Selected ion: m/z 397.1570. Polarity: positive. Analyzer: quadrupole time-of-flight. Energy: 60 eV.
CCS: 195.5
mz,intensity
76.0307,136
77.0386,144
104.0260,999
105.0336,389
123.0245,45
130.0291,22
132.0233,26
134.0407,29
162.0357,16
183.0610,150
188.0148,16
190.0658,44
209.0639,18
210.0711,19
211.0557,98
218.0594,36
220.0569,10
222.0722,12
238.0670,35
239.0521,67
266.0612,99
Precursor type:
[M+H]+
Molecular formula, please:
C22H21FN2O4
List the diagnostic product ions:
105.0336 = benzoyl; 77.0386 = phenyl
2D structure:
n1cc(-c2ccc(F)cc2)oc1-c1ccccc1C(=O)OCC(=O)N(CC)CC
